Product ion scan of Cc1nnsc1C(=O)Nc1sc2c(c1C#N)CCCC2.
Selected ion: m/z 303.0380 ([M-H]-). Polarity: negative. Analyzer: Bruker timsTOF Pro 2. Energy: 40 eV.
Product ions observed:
STRONG (30-100%):
70.9973	162.0384	187.0333	215.0653
MEDIUM (5-30%):
172.0105
WEAK (0-5%):
132.9989	134.0066	159.0033	160.0107	160.0227	176.0412	186.0252	213.0499
